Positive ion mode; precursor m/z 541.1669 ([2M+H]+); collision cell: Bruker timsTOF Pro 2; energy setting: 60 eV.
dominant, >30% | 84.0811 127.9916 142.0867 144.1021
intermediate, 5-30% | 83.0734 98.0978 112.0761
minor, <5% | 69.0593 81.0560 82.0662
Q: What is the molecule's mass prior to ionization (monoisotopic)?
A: 270.0787
Q: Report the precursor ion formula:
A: C20H29N8O6S2+
Q: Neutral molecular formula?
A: C10H14N4O3S
Q: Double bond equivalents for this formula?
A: 6
Q: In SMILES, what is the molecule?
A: CC1(C(=O)OC)CCN(C(=O)Nc2nncs2)C1
